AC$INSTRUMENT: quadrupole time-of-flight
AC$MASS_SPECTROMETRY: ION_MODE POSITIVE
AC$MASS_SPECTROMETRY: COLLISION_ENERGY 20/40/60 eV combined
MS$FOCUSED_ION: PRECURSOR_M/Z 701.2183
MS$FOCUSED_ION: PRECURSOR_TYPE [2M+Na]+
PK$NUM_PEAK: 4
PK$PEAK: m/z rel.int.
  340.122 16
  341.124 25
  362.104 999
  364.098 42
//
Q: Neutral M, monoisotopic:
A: 339.1140
Q: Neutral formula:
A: C16H21NO5S
